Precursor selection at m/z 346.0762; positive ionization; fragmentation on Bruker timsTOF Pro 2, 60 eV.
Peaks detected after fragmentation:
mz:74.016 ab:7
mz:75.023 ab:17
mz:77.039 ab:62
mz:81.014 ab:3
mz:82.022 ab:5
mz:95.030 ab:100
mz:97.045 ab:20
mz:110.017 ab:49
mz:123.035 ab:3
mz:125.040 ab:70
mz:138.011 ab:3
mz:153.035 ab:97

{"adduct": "[M+H]+", "formula": "C17H13ClFN3O2", "precursor_ion": "C17H14ClFN3O2+", "diagnostic_ions": "77.039 = phenyl", "smiles": "COc1ccc(C(=O)Nc2cnn(-c3ccccc3Cl)c2)cc1F", "name": "N-[1-(2-chlorophenyl)-1H-pyrazol-4-yl]-3-fluoro-4-methoxybenzamide"}
